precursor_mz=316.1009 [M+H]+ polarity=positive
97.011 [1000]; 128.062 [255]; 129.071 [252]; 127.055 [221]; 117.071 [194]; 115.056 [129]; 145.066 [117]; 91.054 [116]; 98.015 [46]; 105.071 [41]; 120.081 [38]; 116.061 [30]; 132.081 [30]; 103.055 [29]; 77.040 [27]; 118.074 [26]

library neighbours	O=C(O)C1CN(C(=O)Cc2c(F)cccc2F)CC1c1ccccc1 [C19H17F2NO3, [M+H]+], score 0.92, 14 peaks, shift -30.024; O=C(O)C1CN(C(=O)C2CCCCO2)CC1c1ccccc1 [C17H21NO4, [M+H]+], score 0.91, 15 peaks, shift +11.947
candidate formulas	C17H17NO3S (+2.3 ppm), C14H16ClF2N3O (-4.4 ppm), C11H22ClNO5S (+9.2 ppm), C10H22NO6PS (+9.8 ppm); 50 CHNOPSFCl formulas within 10 ppm
formula	C17H17NO3S
precursor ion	C17H18NO3S+
fragments	129.071 C10H9+, 128.062 C10H8+, 127.055 C10H7+, 117.071 C9H9+, 97.011 C5H5S+
rdbe	10
smiles	O=C(O)C1CN(C(=O)Cc2ccsc2)CC1c1ccccc1
name	rac-(3R,4R)-4-phenyl-1-[2-(thiophen-3-yl)acetyl]pyrrolidine-3-carboxylic acid
instrument	Bruker timsTOF Pro 2
collision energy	60 eV
ccs	173.6
